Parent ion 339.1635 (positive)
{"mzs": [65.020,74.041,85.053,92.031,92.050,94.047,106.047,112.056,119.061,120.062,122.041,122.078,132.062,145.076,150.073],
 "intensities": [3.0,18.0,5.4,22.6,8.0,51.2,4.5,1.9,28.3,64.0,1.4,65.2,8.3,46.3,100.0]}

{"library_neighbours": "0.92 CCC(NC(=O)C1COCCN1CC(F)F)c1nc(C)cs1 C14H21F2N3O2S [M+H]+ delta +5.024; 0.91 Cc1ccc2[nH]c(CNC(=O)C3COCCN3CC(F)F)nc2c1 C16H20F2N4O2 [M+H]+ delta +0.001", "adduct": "[M+H]+", "neutral_mass": "338.1554", "candidate_formulas": "C11H23F5N4S (-0.4 ppm), C16H20F2N4O2 (+2.3 ppm), C10H22N6O7 (+3.6 ppm), C14H28FN2O2PS (-9.1 ppm); 45 CHNOPSFCl formulas within 10 ppm", "formula": "C16H20F2N4O2", "smiles": "Cc1cccn2cc(CNC(=O)C3COCCN3CC(F)F)nc12", "name": "4-(2,2-difluoroethyl)-N-({8-methylimidazo[1,2-a]pyridin-2-yl}methyl)morpholine-3-carboxamide", "instrument": "Bruker timsTOF Pro 2", "collision_energy": "60 eV", "ccs": "175.9"}
